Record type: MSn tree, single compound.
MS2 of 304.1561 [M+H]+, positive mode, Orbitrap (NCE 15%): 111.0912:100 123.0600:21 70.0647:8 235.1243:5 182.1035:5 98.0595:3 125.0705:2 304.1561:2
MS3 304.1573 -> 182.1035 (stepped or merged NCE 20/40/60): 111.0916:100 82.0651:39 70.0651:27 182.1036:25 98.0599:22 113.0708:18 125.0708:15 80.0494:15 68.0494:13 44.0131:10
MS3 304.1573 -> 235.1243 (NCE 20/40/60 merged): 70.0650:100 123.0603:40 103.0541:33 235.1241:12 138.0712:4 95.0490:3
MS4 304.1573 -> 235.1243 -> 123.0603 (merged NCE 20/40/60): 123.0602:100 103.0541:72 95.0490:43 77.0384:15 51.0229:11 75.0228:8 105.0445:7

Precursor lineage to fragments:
C15H19FN5O+ -(C8H7F)-> C7H12N5O+
What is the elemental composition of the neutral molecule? C15H18FN5O
Structure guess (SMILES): CC(NC(=O)C1CCNc2c1nnn2C)c1ccc(F)cc1
